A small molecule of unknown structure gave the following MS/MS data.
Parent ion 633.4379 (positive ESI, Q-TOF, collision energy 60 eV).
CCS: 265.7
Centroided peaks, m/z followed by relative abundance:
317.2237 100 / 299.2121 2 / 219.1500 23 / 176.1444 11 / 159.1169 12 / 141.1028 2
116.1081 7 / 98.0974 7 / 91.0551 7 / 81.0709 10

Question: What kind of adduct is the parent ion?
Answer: [2M+H]+
Question: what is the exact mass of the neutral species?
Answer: 316.2151
Question: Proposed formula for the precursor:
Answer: C38H57N4O4+
Question: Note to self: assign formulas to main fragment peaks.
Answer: 317.2237 C19H29N2O2+; 219.1500 C13H19N2O+; 176.1444 C12H18N+; 159.1169 C12H15+; 116.1081 C6H14NO+; 98.0974 C6H12N+; 91.0551 C7H7+; 81.0709 C6H9+
Question: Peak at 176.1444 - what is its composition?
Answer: C12H18N+
Question: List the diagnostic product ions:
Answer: 91.0551 = benzyl/tropylium
Question: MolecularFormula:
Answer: C19H28N2O2
Question: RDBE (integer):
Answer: 7
Question: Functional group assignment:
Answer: alcohol, urea, benzene ring
Question: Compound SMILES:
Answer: O=C(NC1CCC(O)CC1)NC1CCC(Cc2ccccc2)C1
